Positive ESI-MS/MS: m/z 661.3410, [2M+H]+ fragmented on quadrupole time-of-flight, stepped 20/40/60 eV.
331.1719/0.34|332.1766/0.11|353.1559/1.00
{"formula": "C15H21F3N4O", "smiles": "C(c1nncn1C)N(C)C(=O)C1C2CCC(CC2)C1C(F)(F)F"}
